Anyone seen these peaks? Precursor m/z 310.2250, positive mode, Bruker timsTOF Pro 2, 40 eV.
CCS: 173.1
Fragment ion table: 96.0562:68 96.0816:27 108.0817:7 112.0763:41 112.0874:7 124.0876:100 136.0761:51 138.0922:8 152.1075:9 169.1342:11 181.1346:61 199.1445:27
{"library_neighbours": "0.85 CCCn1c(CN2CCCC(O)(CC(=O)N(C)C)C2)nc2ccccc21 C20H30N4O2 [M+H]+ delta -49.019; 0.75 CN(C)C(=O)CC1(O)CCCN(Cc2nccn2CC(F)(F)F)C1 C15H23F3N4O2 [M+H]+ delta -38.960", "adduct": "[M+H]+", "formula": "C15H27N5O2", "fragments": "181.1346 C10H17N2O+; 124.0876 C6H10N3+; 96.0562 C4H6N3+", "smiles": "OC1(CC(=O)N(C)C)CCCN(Cc2c(C)nnn2CC)C1"}
